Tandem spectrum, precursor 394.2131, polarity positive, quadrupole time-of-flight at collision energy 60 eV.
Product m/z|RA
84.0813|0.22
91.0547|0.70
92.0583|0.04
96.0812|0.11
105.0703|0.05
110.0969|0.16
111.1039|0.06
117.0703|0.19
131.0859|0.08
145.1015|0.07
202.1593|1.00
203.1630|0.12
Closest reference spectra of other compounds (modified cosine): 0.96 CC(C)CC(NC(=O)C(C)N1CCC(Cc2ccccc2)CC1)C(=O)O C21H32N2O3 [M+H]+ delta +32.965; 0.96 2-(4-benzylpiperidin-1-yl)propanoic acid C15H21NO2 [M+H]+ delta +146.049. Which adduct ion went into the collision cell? [M+H]+. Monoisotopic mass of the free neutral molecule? 393.2052. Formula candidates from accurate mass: C23H27N3O3 (+1.5 ppm), C11H30F2N7O4P (-1.7 ppm), C19H33ClFNO4 (-6.1 ppm), C19H23N9O (+8.3 ppm); 61 CHNOPSFCl formulas within 10 ppm. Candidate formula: C23H27N3O3. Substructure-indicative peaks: 91.0547 = benzyl/tropylium, 84.0813 = tetrahydropyridinium (piperidine type). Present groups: amide, lactam, tertiary amine, benzene ring, piperidine. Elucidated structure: c12cccc(NC(=O)C(C)N3CCC(Cc4ccccc4)CC3)c1OCC(=O)N2.
